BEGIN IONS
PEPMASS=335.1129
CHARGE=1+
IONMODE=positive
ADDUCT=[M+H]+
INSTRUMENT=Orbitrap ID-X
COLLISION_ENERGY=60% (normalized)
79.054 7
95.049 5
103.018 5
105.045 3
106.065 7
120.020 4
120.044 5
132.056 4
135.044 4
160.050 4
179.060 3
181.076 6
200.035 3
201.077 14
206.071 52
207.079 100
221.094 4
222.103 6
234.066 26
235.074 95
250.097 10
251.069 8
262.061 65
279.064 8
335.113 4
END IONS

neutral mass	334.1066
precursor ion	C18H15N4O3+
fragments	201.077 C10H9N4O+; 135.044 C8H7O2+; 103.018 C7H3O+; 95.049 C6H7O+; 79.054 C6H7+
formula	C18H14N4O3
rdbe	14
groups	ester; methoxy; benzene ring
smiles	COC(=O)c1ccc(Oc2nc3ccccc3n3c(C)nnc23)cc1
